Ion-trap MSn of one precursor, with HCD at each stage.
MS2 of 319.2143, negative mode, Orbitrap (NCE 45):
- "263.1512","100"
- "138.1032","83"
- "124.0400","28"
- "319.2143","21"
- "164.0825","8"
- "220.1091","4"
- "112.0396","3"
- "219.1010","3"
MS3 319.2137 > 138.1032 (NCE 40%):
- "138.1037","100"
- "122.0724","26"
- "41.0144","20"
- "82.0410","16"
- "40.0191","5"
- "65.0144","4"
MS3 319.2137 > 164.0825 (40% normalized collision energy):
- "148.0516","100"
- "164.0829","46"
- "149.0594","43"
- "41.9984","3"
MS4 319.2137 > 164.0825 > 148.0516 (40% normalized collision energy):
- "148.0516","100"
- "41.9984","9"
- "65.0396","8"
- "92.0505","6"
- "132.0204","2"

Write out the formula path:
C17H27N4O2- -(C10H15NO2)-> C7H12N3-
C17H27N4O2- -(C9H17NO)-> C8H10N3O- -(CH4)-> C7H6N3O-
adduct	[M-H]-
formula	C17H28N4O2
smiles	CN1CC(C(=O)Nc2cc(C(C)(C)C)nn2C(C)(C)C)CC1=O
